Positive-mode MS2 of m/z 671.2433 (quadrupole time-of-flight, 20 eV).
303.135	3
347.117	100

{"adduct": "[2M+Na]+", "neutral_mass": "324.1274", "formula": "C19H17FN2O2"}
